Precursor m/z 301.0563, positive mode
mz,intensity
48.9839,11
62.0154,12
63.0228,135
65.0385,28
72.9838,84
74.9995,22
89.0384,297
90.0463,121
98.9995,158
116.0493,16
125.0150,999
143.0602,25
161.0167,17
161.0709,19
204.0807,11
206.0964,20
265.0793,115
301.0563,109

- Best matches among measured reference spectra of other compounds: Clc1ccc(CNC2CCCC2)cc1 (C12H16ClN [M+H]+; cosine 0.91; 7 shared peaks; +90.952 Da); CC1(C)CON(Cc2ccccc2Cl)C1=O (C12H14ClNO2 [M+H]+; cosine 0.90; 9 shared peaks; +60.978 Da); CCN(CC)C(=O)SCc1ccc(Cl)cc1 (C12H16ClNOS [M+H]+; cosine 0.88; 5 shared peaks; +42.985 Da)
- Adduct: [M+H]+
- Predicted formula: C16H13ClN2S
- What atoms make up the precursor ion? C16H14ClN2S+
- Fragment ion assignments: 265.0793 C16H13N2S+; 125.0150 C7H6Cl+; 90.0463 C7H6+; 89.0384 C7H5+
- Any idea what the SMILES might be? Cc1nc(SCc2ccc(Cl)cc2)nc2ccccc12
- Give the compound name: 4-chlorobenzyl 4-methyl-2-quinazolinyl sulfide
- Which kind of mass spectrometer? Orbitrap ID-X, MSn scans merged into one pseudo-MS2
- Collision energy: NCE 20/30/40/60 merged
